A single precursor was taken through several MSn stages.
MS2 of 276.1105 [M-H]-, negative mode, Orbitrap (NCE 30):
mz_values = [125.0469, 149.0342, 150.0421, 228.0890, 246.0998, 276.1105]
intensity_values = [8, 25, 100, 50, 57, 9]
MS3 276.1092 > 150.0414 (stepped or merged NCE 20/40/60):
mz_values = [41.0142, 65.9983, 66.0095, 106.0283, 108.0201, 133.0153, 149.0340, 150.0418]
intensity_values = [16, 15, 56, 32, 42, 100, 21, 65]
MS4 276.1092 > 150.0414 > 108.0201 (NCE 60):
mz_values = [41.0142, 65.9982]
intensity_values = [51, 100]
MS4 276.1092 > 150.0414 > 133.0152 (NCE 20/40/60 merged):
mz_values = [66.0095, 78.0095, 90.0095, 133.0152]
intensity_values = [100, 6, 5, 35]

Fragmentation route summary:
C12H14N5O3- -(C7H10O2)-> C5H4N5O- -(CH2N2)-> C4H2N3O-
C12H14N5O3- -(C7H10O2)-> C5H4N5O- -(H3N)-> C5HN4O-
{"formula": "C12H15N5O3", "name": "Entecavir", "smiles": "C=C1C(CO)C(O)CC1n1cnc2c(=O)nc(N)[nH]c21"}
